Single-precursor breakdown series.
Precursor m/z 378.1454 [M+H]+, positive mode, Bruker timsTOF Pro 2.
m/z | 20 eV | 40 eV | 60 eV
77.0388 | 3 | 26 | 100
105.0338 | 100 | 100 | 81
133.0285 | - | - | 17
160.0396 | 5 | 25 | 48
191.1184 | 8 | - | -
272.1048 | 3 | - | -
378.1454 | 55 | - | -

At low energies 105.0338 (C7H5O+) dominates the spectrum; 77.0388 (C6H5+) does so at high energies.
Q: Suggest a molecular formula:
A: C21H19N3O4
Q: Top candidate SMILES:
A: O=C(CN1C(=O)c2ccccc2C1=O)N1CCN(C(=O)c2ccccc2)CC1
Q: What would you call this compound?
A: 2-[2-(4-benzoylpiperazin-1-yl)-2-oxoethyl]-2,3-dihydro-1H-isoindole-1,3-dione
